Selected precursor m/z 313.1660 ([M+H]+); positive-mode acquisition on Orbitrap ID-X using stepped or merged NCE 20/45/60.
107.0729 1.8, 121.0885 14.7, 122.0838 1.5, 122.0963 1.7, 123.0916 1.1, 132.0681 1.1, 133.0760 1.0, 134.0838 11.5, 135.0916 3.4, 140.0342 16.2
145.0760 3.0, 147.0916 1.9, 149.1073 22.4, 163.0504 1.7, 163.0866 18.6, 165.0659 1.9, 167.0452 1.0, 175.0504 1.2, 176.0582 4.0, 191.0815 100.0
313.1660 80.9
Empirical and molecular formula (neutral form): C17H20N4O2. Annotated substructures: carboxylic acid, pyridine, piperazine. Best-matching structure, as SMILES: CCc1cc(N2CCN(c3ccc(C(=O)O)cn3)CC2)ccn1.
